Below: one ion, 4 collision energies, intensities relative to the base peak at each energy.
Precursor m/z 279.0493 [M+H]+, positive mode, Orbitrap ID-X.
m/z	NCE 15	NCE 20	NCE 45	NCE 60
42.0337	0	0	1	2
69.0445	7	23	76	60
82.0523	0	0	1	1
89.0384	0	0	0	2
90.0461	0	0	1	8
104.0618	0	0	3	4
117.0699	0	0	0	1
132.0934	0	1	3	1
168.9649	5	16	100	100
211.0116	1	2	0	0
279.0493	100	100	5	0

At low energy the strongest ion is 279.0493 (C13H16BrN2+), but at high energy 168.9649 (C7H6Br+) outgrows it.
{"fragments": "168.9649 C7H6Br+; 69.0445 C3H5N2+", "formula": "C13H15BrN2", "smiles": "Brc1ccc(CCCCn2ccnc2)cc1", "name": "Heme Oxygenase-1-IN-1"}
